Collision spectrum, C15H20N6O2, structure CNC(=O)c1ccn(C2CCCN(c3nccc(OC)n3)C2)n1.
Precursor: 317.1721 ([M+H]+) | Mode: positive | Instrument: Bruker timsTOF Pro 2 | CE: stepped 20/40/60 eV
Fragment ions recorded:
ABUNDANT (>30%) at m/z 192.1139 [C10H14N3O+]	317.1726 [C15H21N6O2+]	164.0825 [C8H10N3O+].
LESS ABUNDANT (5-30%) at m/z 109.0400 [C5H5N2O+]	138.0667 [C6H8N3O+]	95.0605 [C5H7N2+]	150.0668 [C7H8N3O+].
LOW ABUNDANCE (<5%) at m/z 108.0447	123.0921 [C7H11N2+]	82.0289	149.0596.
